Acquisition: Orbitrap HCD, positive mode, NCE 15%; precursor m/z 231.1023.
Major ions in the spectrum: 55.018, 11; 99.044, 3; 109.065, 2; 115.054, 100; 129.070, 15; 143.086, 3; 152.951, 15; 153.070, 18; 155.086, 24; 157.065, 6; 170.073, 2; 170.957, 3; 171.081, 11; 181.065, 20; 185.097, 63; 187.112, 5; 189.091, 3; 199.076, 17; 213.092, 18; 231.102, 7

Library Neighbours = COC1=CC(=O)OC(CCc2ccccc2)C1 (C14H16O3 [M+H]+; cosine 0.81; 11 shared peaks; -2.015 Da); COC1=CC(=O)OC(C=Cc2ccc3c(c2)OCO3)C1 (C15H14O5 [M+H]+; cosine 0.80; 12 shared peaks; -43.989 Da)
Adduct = [M+H]+
Formula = C14H14O3
